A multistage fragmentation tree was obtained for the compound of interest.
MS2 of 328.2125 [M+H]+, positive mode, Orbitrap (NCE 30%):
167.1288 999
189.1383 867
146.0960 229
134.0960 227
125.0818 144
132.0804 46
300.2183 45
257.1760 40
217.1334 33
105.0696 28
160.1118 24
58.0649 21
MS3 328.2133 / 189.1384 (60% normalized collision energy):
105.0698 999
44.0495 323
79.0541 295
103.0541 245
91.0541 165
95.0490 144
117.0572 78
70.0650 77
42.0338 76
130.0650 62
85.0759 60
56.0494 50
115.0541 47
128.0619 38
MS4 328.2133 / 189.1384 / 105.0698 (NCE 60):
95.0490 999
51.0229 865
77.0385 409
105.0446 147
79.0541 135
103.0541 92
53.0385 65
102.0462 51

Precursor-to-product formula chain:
C18H26N5O+, minus C6H9N3O gives C12H17N2+, minus C4H8N2 gives C8H9+
FORMULA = C18H25N5O
SMILES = CC(C)n1ncnc1CN1CCCNC(=O)C1Cc1ccccc1
